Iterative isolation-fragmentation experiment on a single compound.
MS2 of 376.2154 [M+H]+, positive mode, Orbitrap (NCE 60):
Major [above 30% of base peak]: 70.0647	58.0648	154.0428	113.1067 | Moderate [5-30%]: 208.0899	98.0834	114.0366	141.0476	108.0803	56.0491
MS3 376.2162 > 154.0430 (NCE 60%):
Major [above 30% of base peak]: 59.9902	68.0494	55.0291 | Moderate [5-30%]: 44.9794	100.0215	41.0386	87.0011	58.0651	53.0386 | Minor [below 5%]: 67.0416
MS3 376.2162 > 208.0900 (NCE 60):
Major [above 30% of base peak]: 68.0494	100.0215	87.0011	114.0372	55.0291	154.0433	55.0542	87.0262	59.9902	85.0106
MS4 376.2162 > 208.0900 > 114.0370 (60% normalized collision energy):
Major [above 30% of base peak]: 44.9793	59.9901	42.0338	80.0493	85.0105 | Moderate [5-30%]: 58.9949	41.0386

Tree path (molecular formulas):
C19H30N5OS+ -(C13H22N2O)-> C6H8N3S+
C19H30N5OS+ -(C9H16N2O)-> C10H14N3S+
formula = C19H29N5OS
smiles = CN1CCN(CC#CCOC2CCN(c3nc(C4CC4)ns3)CC2)CC1
